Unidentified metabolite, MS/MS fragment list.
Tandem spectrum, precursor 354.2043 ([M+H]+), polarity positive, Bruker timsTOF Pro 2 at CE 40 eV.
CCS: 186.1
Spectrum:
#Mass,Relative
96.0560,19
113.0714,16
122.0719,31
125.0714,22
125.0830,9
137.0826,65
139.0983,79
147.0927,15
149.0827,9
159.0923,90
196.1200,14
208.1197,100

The [M+H]+ assignment implies a neutral mass of 354.2043 - 1.0073 = 353.1970 Da.
Within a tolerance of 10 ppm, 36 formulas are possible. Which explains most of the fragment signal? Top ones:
C15H24FN7O2 -1.5 ppm, 100%
C18H23N7O +1.7 ppm, 100%
C16H28N5O2P -2.9 ppm, 100%
C17H28ClN5O -3.4 ppm, 100%
C15H27N7OS -7.8 ppm, 100%
Candidate C18H23N7O preferred (+1.7 ppm, RDBE 11); candidates such as C15H24FN7O2 achieve the same coverage only with more heteroatom kinds.
Peak-by-peak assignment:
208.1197 C9H14N5O+, loss of C9H10N2
159.0923 C10H11N2+, loss of C8H13N5O
147.0927 C9H11N2+, loss of C9H13N5O
139.0983 C6H11N4+, loss of C12H13N3O
137.0826 C6H9N4+, loss of C12H15N3O
125.0714 C6H9N2O+, loss of C12H15N5
122.0719 C6H8N3+, loss of C12H16N4O
113.0714 C5H9N2O+, loss of C13H15N5
96.0560 C4H6N3+, loss of C14H18N4O
Fragment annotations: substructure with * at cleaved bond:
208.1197 *CN1Cc2nnc(C)n2CC1C(=O)NC
159.0923 *CCc1nc2ccccc2n1C
147.0927 *Cc1nc2ccccc2n1C
139.0983 *C1Cn2c(C)nnc2CN1*
It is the C18H23N7O compound drawn as CNC(=O)C1Cn2c(C)nnc2CN1CCc1nc2ccccc2n1C.
